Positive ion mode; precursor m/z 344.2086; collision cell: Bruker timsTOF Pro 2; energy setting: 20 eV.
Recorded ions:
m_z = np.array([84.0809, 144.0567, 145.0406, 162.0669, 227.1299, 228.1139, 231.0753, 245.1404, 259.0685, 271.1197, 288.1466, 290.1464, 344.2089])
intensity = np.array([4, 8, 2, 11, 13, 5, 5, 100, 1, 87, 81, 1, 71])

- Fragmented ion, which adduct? [M+H]+
- Neutral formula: C18H25N5O2
- In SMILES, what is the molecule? CC(C)(C)NC(=O)N1CCC(NC(=O)c2cn3ccccc3n2)CC1
- Name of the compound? N-tert-butyl-4-{imidazo[1,2-a]pyridine-2-amido}piperidine-1-carboxamide
